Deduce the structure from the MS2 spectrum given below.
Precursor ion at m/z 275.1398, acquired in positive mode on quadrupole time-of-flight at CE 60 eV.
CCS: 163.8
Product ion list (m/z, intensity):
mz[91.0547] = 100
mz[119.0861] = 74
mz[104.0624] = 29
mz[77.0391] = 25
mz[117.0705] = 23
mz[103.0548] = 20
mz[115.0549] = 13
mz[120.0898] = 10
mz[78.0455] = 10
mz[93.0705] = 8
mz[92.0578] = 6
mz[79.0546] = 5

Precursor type [M+H]+; M(neutral) = 275.1398 - 1.0073 = 274.1325 Da.
19 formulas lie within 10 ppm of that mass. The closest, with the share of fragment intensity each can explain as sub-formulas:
C15H18N2O3 +2.8 ppm, 95%
C13H15FN6 -6.2 ppm, 92%
C8H15FN8O2 +8.5 ppm, 95%
Equal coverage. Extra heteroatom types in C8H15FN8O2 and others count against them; C15H18N2O3 stands (+2.8 ppm, RDBE 8).
Reading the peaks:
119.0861 C9H11+, loss of C6H8N2O3
117.0705 C9H9+, loss of C6H10N2O3
104.0624 C8H8+, loss of C7H11N2O3
91.0547 C7H7+, loss of C8H12N2O3; benzyl/tropylium
77.0391 C6H5+, loss of C9H14N2O3; phenyl
Conclusion: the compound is Cc1ccc(C)c(CN(C)Cc2nc(C(=O)O)co2)c1, formula C15H18N2O3.
